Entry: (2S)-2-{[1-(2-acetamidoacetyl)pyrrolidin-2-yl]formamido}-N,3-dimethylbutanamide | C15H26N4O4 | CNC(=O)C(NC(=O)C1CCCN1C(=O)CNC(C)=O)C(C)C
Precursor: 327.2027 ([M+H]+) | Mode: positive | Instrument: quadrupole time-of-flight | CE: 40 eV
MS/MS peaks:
70.065	999	C4H8N+
72.081	40	C4H10N+
100.039	66	C4H6NO2+
127.086	20	C6H11N2O+
131.118	30	C6H15N2O+
169.134	110	C9H17N2O+
Ion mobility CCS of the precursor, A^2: 171.5
